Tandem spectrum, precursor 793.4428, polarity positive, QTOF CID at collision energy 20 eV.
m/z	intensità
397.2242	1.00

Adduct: [2M+H]+
Formula: C22H28N4O3
